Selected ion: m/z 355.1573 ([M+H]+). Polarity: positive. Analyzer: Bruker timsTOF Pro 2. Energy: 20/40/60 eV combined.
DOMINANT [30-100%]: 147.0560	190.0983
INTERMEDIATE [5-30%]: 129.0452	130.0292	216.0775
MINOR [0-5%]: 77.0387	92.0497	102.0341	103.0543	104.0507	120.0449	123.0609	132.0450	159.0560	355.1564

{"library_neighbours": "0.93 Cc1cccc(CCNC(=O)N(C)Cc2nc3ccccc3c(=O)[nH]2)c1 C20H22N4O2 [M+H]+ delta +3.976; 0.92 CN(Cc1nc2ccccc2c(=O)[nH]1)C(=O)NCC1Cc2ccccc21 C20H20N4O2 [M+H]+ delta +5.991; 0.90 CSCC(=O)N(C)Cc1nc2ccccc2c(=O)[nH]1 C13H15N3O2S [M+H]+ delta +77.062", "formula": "C19H19FN4O2", "smiles": "CN(Cc1nc2ccccc2c(=O)[nH]1)C(=O)NCCc1ccccc1F", "name": "1-[2-(2-fluorophenyl)ethyl]-3-methyl-3-[(4-oxo-3,4-dihydroquinazolin-2-yl)methyl]urea"}
